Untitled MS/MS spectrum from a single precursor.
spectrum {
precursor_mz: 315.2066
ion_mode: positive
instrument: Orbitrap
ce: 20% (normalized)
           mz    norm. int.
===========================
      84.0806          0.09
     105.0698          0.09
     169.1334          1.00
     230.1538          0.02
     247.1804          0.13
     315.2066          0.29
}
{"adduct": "[M+H]+", "formula": "C19H26N2O2", "smiles": "CC(CC(=O)N1CCC(NC(=O)C2CC2)CC1)c1ccccc1"}
